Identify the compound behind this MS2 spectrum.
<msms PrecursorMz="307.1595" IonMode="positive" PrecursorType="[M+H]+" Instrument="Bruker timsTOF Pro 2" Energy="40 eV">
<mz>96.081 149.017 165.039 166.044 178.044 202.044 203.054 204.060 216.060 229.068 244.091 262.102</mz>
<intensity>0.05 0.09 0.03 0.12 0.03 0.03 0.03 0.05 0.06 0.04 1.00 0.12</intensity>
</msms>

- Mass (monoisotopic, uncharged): 306.1514
- Looking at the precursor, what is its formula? C15H23N4OS+
- Assign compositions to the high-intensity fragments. 262.102 C13H16N3OS+; 244.091 C13H14N3S+; 216.060 C11H10N3S+; 166.044 C7H8N3S+; 149.017 C7H5N2S+
- The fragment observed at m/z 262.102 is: C13H16N3OS+
- Losses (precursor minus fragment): C2H7N (dimethylamine or ethylamine) to 262.102
- Elemental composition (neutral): C15H22N4OS
- Unsaturation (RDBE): 7
- Which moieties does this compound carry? alcohol, tertiary amine, aniline nitrogen, piperidine, thiophene, pyrimidine
- Candidate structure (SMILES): c12ncnc(N3CCCC(O)(CN(C)C)C3)c1cc(C)s2
